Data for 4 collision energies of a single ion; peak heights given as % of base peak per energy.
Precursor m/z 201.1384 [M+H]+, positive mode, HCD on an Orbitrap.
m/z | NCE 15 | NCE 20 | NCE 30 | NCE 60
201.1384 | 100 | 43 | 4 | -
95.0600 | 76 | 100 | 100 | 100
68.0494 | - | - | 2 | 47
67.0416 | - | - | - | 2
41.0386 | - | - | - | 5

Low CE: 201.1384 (C13H17N2+) most intense. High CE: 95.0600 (C5H7N2+) most intense.
FORMULA	C13H16N2
SMILES	[nH]1cncc1C(C)c1cccc(C)c1C
NAME	4-[(1S)-1-(2,3-dimethylphenyl)ethyl]-1H-imidazole
